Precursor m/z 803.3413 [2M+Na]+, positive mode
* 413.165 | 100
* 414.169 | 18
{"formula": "C21H24F2N2O3", "instrument": "Bruker timsTOF Pro 2", "collision_energy": "40 eV", "ccs": "279.6"}
